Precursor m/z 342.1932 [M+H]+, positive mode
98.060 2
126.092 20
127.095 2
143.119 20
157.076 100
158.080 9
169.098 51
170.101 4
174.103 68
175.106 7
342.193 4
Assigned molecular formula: C18H23N5O2. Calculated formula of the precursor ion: C18H24N5O2+. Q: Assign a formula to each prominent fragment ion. 174.103 C10H12N3+; 169.098 C8H13N2O2+; 157.076 C10H9N2+; 143.119 C7H15N2O+; 126.092 C7H12NO+. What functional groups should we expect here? lactam; urea; benzene ring; pyrazole. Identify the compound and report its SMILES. O=C(NCCCN1CCCC1=O)NCc1ccc(-n2cccn2)cc1. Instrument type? Bruker timsTOF Pro 2. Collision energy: 20 eV. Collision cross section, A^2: 171.9.
